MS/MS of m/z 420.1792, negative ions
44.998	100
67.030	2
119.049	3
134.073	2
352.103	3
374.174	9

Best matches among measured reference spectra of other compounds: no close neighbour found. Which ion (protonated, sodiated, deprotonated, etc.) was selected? [M+HCOO]-. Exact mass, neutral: 375.1808. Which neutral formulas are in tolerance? C20H21N7O (+0.6 ppm), C18H30ClNO5 (-0.7 ppm), C19H34ClNS2 (-3.0 ppm), C14H31F2N3O2S2 (-4.2 ppm); 37 CHNOPSFCl formulas within 5 ppm. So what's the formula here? C20H21N7O. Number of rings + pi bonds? 14. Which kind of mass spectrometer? Orbitrap ID-X, MSn scans merged into one pseudo-MS2. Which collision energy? merged NCE 15/20/40/60.
